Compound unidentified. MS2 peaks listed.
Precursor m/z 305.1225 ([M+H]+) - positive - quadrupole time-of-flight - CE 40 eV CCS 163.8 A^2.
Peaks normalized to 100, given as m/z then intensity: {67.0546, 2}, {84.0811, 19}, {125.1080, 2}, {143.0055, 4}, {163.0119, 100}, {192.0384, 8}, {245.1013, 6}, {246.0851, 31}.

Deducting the [M+H]+ adduct from the precursor gives 305.1225 - 1.0073 = 304.1152 Da.
Formula: C12H15F3N4O2, +1.7 ppm, RDBE 6 (one of 42 candidates at 10 ppm).
My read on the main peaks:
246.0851 C10H11F3N3O+, loss of C2H5NO
245.1013 C10H12F3N4+, loss of C2H4O2
192.0384 C6H5F3N3O+, loss of C6H11NO
163.0119 C5H2F3N2O+, loss of C7H14N2O
84.0811 C5H10N+, loss of C7H6F3N3O2
Assign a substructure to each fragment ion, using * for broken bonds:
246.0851 *CC1CCCN1C(=O)c1cc(C(F)(F)F)n[nH]1
192.0384 *CN(*)C(=O)c1cc(C(F)(F)F)n[nH]1
163.0119 *C(=O)c1cc(C(F)(F)F)n[nH]1
84.0811 *CC1CCCN1*
Pretty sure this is CC(=O)NCC1CCCN1C(=O)c1cc(C(F)(F)F)n[nH]1 - formula checks out as C12H15F3N4O2.
